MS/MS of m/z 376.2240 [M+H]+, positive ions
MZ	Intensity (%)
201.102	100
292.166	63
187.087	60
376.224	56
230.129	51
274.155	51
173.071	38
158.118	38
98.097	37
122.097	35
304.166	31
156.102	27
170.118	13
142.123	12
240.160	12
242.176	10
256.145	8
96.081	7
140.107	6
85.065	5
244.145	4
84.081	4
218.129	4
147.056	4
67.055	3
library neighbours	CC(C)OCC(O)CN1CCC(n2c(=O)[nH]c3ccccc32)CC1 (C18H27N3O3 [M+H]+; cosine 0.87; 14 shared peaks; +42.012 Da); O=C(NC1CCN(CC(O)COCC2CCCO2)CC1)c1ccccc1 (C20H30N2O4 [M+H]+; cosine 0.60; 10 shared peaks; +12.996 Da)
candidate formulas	C13H29N9O2S (+0.6 ppm), C13H26F5N7 (-0.7 ppm), C19H34ClNO4 (-2.4 ppm), C20H29N3O4 (+2.4 ppm), C14H31F2N3O6 (-3.6 ppm); 38 CHNOPSFCl formulas within 10 ppm
formula	C20H29N3O4
fragments	292.166 C15H22N3O3+; 274.155 C15H20N3O2+; 230.129 C13H16N3O+; 201.102 C12H13N2O+; 187.087 C11H11N2O+; 173.071 C10H9N2O+; 158.118 C8H16NO2+; 98.097 C6H12N+
smiles	O=c1[nH]c2ccccc2n1C1CCN(CC(O)COC2CCOCC2)CC1
instrument	Bruker timsTOF Pro 2
collision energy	40 eV
ccs	194.8
